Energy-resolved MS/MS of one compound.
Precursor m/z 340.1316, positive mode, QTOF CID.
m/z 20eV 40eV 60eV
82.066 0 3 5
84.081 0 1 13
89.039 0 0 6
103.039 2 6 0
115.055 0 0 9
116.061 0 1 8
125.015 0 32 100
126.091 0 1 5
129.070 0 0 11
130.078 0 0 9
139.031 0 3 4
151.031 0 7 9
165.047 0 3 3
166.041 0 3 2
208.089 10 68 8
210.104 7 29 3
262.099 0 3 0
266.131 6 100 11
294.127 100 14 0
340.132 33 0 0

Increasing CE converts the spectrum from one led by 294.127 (C16H21ClNO2+) to one led by 125.015 (C7H6Cl+).
adduct	[M+H]+
fragments	294.127 C16H21ClNO2+, 266.131 C15H21ClNO+, 210.104 C12H17ClN+, 208.089 C12H15ClN+, 129.070 C10H9+, 125.015 C7H6Cl+, 84.081 C5H10N+
formula	C17H22ClNO4
smiles	COC(C)(C(=O)O)C(=O)N1CCC(Cc2ccccc2Cl)CC1
